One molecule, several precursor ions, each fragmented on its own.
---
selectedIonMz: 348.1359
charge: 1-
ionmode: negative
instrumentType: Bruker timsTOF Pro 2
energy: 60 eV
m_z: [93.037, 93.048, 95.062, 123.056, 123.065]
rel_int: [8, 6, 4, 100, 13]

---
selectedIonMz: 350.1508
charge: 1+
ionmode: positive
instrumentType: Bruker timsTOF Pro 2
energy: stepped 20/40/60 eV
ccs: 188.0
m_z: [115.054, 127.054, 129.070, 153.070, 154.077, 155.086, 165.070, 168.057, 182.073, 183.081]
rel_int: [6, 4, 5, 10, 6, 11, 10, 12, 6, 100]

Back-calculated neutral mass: 349.1432 from 348.1359 as [M-H]-, 349.1435 from 350.1508 as [M+H]+.
Proposed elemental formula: C20H19N3O3
For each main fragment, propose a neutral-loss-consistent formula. from the [M-H]- precursor, 123.056 C6H7N2O-; 95.062 C5H7N2-; 93.048 C5H5N2-
Annotated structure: Cc1n[nH]c(=O)c(C(=O)NCc2cccc(Oc3ccccc3)c2)c1C
Exam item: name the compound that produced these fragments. 5,6-dimethyl-3-oxo-N-[(3-phenoxyphenyl)methyl]-2,3-dihydropyridazine-4-carboxamide
